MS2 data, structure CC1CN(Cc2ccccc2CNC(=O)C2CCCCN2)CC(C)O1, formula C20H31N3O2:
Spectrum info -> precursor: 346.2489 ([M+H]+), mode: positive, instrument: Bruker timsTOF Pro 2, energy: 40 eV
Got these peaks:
mass=346.2500, height=6 | mass=235.1811, height=7 | mass=231.1503, height=7 | mass=218.1550, height=49 | mass=213.1393, height=7 | mass=203.1546, height=20 | mass=186.1281, height=8 | mass=184.1125, height=12 | mass=148.0764, height=39 | mass=120.0812, height=81 | mass=119.0494, height=10 | mass=118.0656, height=22 | mass=105.0703, height=30 | mass=93.0706, height=10 | mass=91.0548, height=16 | mass=86.0969, height=6 | mass=84.0814, height=100
